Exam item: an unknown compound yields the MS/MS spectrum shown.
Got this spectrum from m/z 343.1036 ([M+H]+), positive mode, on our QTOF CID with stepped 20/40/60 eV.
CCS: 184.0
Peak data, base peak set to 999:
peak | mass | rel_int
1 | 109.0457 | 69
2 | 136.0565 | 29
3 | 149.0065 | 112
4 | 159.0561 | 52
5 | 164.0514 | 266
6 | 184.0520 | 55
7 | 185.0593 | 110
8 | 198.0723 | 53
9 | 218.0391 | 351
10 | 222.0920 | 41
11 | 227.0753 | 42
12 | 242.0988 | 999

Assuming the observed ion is [M+H]+, M is 343.1036 - 1.0073 = 342.0963 Da.
Note: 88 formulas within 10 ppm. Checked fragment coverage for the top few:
C11H14F4N4O4 +3.5 ppm, 100%
C13H15FN4O6 -3.6 ppm, 100%
C17H15FN4OS +3.7 ppm, 100%
Fragment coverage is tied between C17H15FN4OS and C11H14F4N4O4; the assignment is C17H15FN4OS (+3.7 ppm, RDBE 12).
Explained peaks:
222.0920 C15H12NO+, loss of C2H4FN3S
218.0391 C10H8N3OS+, loss of C7H8FN
198.0723 C13H9FN+, loss of C4H7N3OS
149.0065 C8H5OS+, loss of C9H11FN4
109.0457 C7H6F+, loss of C10H10N4OS; fluorobenzyl
Everything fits N-(4-fluoro-3-methylphenyl)-2-[(4H-1,2,4-triazol-3-ylsulfanyl)methyl]benzamide, C17H15FN4OS, SMILES Cc1cc(NC(=O)c2ccccc2CSc2nnc[nH]2)ccc1F.
